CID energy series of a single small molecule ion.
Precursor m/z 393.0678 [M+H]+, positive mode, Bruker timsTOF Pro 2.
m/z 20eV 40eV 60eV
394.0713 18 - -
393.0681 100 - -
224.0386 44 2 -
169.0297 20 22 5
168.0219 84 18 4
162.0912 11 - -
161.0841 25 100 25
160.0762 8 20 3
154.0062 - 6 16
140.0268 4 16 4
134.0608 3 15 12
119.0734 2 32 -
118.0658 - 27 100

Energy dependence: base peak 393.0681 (C18H18ClN2O4S+) at low CE -> 118.0658 (C8H8N+) at high CE.
{"fragments": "224.0386 C10H10NO3S+; 168.0219 C8H7ClNO+; 160.0762 C10H10NO+; 154.0062 C7H5ClNO+; 140.0268 C7H7ClN+; 134.0608 C8H8NO+; 119.0734 C8H9N+; 118.0658 C8H8N+", "formula": "C18H17ClN2O4S", "smiles": "CC(=O)N1CCc2cc(S(=O)(=O)N3CCOc4ccc(Cl)cc43)ccc21"}
